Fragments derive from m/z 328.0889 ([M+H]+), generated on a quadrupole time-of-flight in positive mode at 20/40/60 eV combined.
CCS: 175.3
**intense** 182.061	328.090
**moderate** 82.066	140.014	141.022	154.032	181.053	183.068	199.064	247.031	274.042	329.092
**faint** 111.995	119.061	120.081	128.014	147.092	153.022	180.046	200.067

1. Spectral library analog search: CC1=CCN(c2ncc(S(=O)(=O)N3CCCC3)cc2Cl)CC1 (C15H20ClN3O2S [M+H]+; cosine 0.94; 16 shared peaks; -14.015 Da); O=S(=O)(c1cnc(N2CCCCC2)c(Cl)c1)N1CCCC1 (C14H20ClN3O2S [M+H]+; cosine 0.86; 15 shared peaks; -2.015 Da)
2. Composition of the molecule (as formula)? C14H18ClN3O2S
3. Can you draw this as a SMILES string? O=S(=O)(c1cnc(N2CC=CCC2)c(Cl)c1)N1CCCC1
